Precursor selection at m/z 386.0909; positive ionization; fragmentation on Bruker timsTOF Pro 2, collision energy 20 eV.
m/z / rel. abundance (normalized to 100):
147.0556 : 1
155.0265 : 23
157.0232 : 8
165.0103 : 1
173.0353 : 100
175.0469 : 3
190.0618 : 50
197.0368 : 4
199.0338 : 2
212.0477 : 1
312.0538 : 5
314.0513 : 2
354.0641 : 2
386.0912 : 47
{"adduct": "[M+H]+", "candidate_formulas": "C14H13F2N5O6 (+0.6 ppm), C19H16ClN3O4 (+1.8 ppm), C9H16F5N5O4S (-1.8 ppm), C18H13F2N5OS (+7.1 ppm); 161 CHNOPSFCl formulas within 10 ppm", "formula": "C19H16ClN3O4", "fragments": "190.0618 C9H8N3O2+, 173.0353 C9H5N2O2+, 155.0265 C8H8ClO+", "rdbe": "13", "smiles": "COC(=O)CC(NC(=O)c1cnc2ccccn2c1=O)c1ccc(Cl)cc1"}
